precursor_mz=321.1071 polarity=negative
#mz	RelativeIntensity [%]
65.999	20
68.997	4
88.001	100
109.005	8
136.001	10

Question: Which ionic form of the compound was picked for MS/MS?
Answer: [M-H]-
Question: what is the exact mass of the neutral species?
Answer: 322.1140
Question: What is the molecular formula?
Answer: C13H17F3N2O4
Question: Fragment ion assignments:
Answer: 136.001 C4HF3NO-; 109.005 C4HN2O2-; 68.997 CF3-; 65.999 C3NO-
Question: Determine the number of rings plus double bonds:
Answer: 5
Question: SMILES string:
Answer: CC(C)CC(CNC(=O)c1ncoc1C(F)(F)F)CC(=O)O
Question: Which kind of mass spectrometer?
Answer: Bruker timsTOF Pro 2
Question: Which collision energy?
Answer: 60 eV
Question: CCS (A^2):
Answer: 172.8
